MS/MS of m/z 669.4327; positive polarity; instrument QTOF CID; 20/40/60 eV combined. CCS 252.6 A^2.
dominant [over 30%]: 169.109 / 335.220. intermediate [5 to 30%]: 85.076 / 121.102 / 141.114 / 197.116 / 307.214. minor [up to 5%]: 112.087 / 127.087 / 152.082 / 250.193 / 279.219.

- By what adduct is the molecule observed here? [2M+H]+
- Predicted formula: C16H26N6O2
- Unsaturation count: 7
- Proposed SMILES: O=C(CCC1CCCCC1)N1CCN(C(=O)Cn2cnnn2)CC1
- Name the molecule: 3-cyclohexyl-1-{4-[2-(1H-1,2,3,4-tetrazol-1-yl)acetyl]piperazin-1-yl}propan-1-one
